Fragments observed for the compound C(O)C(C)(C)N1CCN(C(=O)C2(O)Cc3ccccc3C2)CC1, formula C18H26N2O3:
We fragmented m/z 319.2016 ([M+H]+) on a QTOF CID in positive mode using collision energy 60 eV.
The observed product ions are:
{143.0498, 14}(C10H7O+) {133.0656, 73}(C9H9O+) {117.0708, 4}(C9H9+) {115.0550, 58}(C9H7+) {113.0715, 20}(C5H9N2O+) {105.0708, 63}(C8H9+) {103.0552, 15}(C8H7+) {91.0551, 12}(C7H7+) {87.0928, 100}(C4H11N2+) {85.0770, 13}(C4H9N2+) {84.0690, 3}(C4H8N2+) {79.0556, 13}(C6H7+) {77.0399, 12}(C6H5+) {71.0615, 7} {70.0669, 9}(C4H8N+) {70.0302, 2}(C3H4NO+)
Collision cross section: 183.0
